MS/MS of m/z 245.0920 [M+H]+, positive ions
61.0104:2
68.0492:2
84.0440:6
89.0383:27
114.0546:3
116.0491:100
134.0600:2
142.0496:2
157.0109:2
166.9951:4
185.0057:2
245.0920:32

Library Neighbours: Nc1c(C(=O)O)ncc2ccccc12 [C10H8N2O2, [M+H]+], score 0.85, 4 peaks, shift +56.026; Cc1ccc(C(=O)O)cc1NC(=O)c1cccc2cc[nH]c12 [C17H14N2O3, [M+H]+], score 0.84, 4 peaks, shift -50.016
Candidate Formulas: C13H12N2O3 (-0.3 ppm), C11H14F2N2S (+0.6 ppm), C7H18Cl2N4O (-4.3 ppm); 11 CHNOPSFCl formulas within 5 ppm
Formula: C13H12N2O3
Groups: carboxylic acid, lactam, nitrile, benzene ring
Smiles: N#Cc1cccc(CN2C(=O)CCC2C(=O)O)c1
Instrument: Orbitrap ID-X
Collision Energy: stepped or merged NCE 20/30/60
